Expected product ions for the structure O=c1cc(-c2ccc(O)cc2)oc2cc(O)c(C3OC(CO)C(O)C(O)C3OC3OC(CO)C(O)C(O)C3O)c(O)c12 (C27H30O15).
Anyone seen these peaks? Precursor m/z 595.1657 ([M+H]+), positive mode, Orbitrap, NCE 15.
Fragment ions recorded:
+++ [30-100%]:
433.1123 [C21H21O10+]
++ [5-30%]:
313.0706 [C17H13O6+] 337.0703 [C19H13O6+] 367.0804 [C20H15O7+] 415.1017 [C21H19O9+] 595.1650 [C27H31O15+]
+ [0-5%]:
397.0915 [C21H17O8+]
